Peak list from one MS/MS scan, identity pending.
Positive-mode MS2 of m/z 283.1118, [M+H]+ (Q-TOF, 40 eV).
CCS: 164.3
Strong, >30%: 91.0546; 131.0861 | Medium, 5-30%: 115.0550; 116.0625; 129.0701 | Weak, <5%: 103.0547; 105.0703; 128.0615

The [M+H]+ assignment implies a neutral mass of 283.1118 - 1.0073 = 282.1045 Da.
Elemental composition C13H18N2O3S (+2.5 ppm, RDBE 6), picked from 30 formulas within 10 ppm.
Going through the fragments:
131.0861 C10H11+, loss of C3H8N2O3S
129.0701 C10H9+, loss of C3H10N2O3S
116.0625 C9H8+, loss of C4H11N2O3S
115.0550 C9H7+, loss of C4H12N2O3S
91.0546 C7H7+, loss of C6H12N2O3S
Possible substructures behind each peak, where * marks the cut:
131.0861 *C1(c2cccc(C)c2)CC1
129.0701 *C1(c2cccc(C)c2)CC1
116.0625 *c1cccc(C2(*)CC2)c1
115.0550 *c1cccc(C2(*)CC2)c1
Candidate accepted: Cc1cccc(C2(C(=O)NCCS(N)(=O)=O)CC2)c1, C13H18N2O3S.
